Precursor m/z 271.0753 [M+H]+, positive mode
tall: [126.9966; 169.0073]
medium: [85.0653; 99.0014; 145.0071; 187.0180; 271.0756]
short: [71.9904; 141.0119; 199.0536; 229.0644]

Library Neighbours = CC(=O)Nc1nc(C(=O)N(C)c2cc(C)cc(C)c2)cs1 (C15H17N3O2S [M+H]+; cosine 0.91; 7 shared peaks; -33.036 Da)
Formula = C11H14N2O4S
Fragments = 169.0073 C6H5N2O2S+; 126.9966 C4H3N2OS+; 85.0653 C5H9O+
Rdbe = 6
Smiles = CC(=O)Nc1nc(C(=O)OCC2(C)COC2)cs1
Instrument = Bruker timsTOF Pro 2
Collision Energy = stepped 20/40/60 eV
Ccs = 156.1
